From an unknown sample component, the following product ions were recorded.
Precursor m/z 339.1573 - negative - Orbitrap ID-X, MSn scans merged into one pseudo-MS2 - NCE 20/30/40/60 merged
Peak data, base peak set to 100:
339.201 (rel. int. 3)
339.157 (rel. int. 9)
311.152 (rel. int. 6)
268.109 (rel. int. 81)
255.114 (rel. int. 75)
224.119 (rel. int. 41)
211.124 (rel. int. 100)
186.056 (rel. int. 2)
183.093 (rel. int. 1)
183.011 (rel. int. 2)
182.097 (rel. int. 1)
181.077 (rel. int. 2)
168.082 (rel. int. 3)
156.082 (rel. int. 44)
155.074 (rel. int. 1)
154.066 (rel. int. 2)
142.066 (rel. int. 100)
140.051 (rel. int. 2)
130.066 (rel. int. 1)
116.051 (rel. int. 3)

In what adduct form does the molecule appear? [M-H]-
Top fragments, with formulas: 255.114 C15H15N2O2-; 211.124 C14H15N2-; 142.066 C10H8N-
Empirical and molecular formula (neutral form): C17H20N6O2
In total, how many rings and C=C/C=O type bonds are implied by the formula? 11
SMILES: Cn1nnc(CN2CCC(c3c[nH]c4ccc(C(=O)O)cc34)CC2)n1
